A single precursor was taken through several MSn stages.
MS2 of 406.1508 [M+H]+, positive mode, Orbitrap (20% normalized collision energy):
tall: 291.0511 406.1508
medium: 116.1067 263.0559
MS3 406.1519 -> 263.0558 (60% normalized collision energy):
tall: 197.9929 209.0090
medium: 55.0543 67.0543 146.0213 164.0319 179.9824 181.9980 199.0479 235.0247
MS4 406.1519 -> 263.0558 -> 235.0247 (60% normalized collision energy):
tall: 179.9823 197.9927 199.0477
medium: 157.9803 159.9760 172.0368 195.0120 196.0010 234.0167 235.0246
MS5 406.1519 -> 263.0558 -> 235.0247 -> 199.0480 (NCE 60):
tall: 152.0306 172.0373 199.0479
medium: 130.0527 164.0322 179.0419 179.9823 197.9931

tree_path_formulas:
C18H24ClF3N3O2+ -(C7H13NO2)-> C11H11ClF3N2+ -(C2H4)-> C9H7ClF3N2+ -(ClH)-> C9H6F3N2+
Elemental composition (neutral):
C18H23ClF3N3O2
Elucidated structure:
COC1CCCN(C(=O)C2CCN(c3ncc(C(F)(F)F)cc3Cl)CC2)C1
